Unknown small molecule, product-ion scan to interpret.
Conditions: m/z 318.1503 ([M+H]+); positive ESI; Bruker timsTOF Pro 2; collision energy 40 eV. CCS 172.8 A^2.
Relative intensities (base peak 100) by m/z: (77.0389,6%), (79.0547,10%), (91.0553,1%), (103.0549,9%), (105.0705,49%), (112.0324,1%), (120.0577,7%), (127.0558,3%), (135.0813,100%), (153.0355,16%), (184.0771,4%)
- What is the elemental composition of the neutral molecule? C18H20FNO3
- Report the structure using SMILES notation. COc1ccc(C(=O)N(C)C(C)c2ccccc2OC)cc1F
